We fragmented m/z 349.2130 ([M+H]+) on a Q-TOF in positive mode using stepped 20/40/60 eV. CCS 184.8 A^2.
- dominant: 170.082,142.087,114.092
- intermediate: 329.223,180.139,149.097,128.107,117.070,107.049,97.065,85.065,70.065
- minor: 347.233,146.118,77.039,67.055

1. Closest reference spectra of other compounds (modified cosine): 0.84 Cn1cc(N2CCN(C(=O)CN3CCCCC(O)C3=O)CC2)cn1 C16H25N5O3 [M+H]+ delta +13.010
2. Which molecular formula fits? C19H28N2O4
3. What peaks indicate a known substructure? 77.039 = phenyl
4. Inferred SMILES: C(C(=O)N(C)Cc1cccc(OC(C)C)c1)N1CCCCC(O)C1=O
